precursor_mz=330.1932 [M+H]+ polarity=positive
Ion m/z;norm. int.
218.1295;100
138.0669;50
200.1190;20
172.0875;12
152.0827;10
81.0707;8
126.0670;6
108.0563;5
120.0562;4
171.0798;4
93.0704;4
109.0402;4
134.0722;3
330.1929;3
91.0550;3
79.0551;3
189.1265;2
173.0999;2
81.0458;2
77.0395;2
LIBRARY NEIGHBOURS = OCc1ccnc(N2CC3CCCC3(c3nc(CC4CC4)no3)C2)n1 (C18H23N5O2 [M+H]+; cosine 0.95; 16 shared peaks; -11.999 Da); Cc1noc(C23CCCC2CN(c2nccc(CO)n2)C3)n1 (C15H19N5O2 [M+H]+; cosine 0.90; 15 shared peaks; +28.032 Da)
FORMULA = C17H23N5O2
SMILES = CC(C)c1noc(C23CCCC2CN(c2nccc(CO)n2)C3)n1
INSTRUMENT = Bruker timsTOF Pro 2
COLLISION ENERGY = 40 eV
CCS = 181.3
